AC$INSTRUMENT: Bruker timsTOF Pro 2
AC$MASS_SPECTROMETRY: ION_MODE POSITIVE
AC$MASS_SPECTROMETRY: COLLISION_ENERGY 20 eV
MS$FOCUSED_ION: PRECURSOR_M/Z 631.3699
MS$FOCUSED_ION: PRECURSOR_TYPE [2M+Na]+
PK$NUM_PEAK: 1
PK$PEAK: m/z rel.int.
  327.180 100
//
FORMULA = C16H24N4O2
